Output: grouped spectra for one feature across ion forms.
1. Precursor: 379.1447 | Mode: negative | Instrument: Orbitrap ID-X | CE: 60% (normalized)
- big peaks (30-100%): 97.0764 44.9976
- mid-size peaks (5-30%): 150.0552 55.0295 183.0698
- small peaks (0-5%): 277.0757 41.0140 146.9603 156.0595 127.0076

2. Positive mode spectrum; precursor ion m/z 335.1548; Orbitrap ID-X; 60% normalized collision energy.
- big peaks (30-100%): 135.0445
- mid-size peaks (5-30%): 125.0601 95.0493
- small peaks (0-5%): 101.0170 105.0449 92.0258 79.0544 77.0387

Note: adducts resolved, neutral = 334.1465 from 379.1447 as [M+HCOO]-, 334.1475 from 335.1548 as [M+H]+.
Neutral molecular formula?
C16H22N4O2S
Assign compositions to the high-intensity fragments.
from the [M+H]+ precursor, 135.0445 C8H7O2+, 105.0449 C6H5N2+, 95.0493 C6H7O+
What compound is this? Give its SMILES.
n1nc(CNC(=O)c2ccc(OC)cc2)n(CCCC)c1SC
